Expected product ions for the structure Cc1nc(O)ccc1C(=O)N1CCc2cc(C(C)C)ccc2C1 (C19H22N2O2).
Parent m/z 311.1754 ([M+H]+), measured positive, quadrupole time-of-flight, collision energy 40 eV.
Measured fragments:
136.0398 1.00 (C7H6NO2+); 174.1280 0.58 (C12H16N+); 138.0552 0.40 (C7H8NO2+); 108.0448 0.38 (C6H6NO+); 176.1437 0.24 (C12H18N+); 134.0968 0.18 (C9H12N+); 159.1070 0.14; 147.1172 0.12 (C11H15+); 118.0290 0.07 (C7H4NO+); 80.0502 0.07 (C5H6N+); 93.0340 0.06 (C6H5O+); 117.0704 0.06 (C9H9+); 84.0448 0.05 (C4H6NO+); 110.0604 0.04 (C6H8NO+); 105.0705 0.03 (C8H9+); 228.1382 0.03; 160.0761 0.02 (C10H10NO+)
